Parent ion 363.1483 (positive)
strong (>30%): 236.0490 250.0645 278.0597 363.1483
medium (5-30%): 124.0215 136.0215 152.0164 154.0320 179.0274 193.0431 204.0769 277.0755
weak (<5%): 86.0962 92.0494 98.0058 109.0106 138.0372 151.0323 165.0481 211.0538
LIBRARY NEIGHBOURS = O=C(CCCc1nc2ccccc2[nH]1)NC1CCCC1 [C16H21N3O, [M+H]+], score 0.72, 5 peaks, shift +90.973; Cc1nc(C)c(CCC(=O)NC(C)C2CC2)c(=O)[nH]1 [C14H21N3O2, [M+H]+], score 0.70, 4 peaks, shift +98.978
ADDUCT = [M+H]+
FORMULA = C17H22N4O3S
PRECURSOR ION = C17H23N4O3S+
SMILES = Cc1cnc2c(c1SCC(=O)NC1CCCC1)c(=O)n(C)c(=O)n2C
INSTRUMENT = Orbitrap ID-X, MSn scans merged into one pseudo-MS2
COLLISION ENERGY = merged NCE 15/20/40/60
